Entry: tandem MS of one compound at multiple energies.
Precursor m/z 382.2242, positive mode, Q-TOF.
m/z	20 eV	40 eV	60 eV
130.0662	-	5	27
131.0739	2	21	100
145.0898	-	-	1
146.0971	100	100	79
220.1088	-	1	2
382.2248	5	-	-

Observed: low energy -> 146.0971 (C10H12N+) base peak; high energy -> 131.0739 (C9H9N+) base peak.
adduct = [M+H]+
fragments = 146.0971 C10H12N+, 131.0739 C9H9N+, 130.0662 C9H8N+
formula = C21H27N5O2
smiles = CC1(C)Nc2ccccc2C1NC(=O)c1cc2n(n1)CC1(CCNCC1)OC2
